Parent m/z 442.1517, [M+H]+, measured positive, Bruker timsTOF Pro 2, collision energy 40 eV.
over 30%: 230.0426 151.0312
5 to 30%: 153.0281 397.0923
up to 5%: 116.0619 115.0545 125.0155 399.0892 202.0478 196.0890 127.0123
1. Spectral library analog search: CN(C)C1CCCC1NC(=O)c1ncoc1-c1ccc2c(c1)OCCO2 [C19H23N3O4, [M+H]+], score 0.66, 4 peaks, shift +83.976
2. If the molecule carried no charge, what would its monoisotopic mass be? 441.1431
3. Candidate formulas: C11H24ClF4N9OS (-1.1 ppm), C14H25F5N3O5P (-1.8 ppm), C21H23ClF3N3O2 (+3.0 ppm), C25H17F2N5O (+9.8 ppm); 222 CHNOPSFCl formulas within 10 ppm
4. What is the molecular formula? C21H23ClF3N3O2
5. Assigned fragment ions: 397.0923 C19H17ClF3N2O2+; 230.0426 C10H7F3NO2+; 125.0155 C7H6Cl+; 115.0545 C9H7+
6. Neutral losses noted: C2H7N (dimethylamine or ethylamine) to 397.0923
7. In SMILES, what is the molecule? CC(=O)Nc1cc(C(=O)NCC(CN(C)C)c2ccc(Cl)cc2)cc(C(F)(F)F)c1
